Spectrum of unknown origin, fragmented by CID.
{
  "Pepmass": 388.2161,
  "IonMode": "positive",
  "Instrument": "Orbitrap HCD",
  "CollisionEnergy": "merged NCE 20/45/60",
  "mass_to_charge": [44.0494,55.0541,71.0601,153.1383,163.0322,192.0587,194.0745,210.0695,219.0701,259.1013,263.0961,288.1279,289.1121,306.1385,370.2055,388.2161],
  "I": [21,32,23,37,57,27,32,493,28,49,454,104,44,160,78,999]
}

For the [M+H]+ case the neutral comes to 388.2161 - 1.0073 = 387.2088 Da.
formula_candidates=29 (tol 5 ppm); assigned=C20H29N5OS; error=-1.2 ppm; rdbe=9
With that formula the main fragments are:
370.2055 C20H28N5S+, loss of water (H2O)
306.1385 C14H20N5OS+, loss of C6H10
289.1121 C14H17N4OS+, loss of C6H13N
288.1279 C14H18N5S+, loss of C6H12O
263.0961 C12H15N4OS+, loss of C8H15N
259.1013 C13H15N4S+, loss of C7H15NO
163.0322 C8H7N2S+, loss of C12H23N3O
Fragment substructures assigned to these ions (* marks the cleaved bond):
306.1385 *N1CCN(C(=O)c2nc(N(C)C)c3c(C)scc3n2)CC1
289.1121 *CCN(CC*)C(=O)c1nc(N(C)C)c2c(C)scc2n1
Structure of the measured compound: 2-(4-CYCLOHEXYLPIPERAZINE-1-CARBONYL)-N,N,5-TRIMETHYLTHIENO[3,4-D]PYRIMIDIN-4-AMINE, C20H29N5OS, Cc1scc2nc(C(=O)N3CCN(C4CCCCC4)CC3)nc(N(C)C)c12.
Alternative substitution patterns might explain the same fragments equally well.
